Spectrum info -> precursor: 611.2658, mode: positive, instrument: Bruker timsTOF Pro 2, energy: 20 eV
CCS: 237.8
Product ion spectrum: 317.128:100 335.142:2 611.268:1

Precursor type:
[2M+Na]+
What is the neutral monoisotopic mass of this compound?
294.1380
Anyone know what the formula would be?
C15H19FN2O3
IHD?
7
